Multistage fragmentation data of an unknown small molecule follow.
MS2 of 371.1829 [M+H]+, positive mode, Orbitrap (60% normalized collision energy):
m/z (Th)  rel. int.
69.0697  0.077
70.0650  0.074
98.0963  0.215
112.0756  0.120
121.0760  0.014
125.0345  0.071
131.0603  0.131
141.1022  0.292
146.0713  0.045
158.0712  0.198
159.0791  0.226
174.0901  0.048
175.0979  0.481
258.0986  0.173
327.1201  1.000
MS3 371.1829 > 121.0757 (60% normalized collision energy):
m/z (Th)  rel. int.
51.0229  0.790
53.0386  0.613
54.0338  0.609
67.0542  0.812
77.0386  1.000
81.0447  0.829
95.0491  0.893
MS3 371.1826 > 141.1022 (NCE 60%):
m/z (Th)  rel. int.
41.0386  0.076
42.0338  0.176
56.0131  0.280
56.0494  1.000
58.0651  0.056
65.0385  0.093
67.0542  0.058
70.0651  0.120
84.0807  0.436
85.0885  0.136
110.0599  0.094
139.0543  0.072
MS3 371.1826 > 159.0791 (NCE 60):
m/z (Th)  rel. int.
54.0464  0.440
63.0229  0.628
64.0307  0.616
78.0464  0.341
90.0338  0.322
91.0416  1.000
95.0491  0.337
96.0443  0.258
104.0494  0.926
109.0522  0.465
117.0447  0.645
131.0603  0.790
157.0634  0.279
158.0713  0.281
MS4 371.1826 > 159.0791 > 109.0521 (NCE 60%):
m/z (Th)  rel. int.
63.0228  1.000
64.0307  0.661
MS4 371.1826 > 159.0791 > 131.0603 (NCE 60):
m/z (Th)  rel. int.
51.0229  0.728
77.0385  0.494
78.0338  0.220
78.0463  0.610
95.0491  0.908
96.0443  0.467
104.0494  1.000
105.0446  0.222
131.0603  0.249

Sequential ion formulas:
C18H23N6O3+ -(C11H14N4O3)-> C7H9N2+
C18H23N6O3+ -(C11H10N4O2)-> C7H13N2O+
C18H23N6O3+ -(C9H14N3O3)-> C9H9N3+ -(CH2N)-> C8H7N2+
Question: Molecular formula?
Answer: C18H22N6O3
Question: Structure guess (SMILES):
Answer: CCC1(CC)NC(=O)N(CC(=O)NCc2ccnc(-n3ccnc3)c2)C1=O
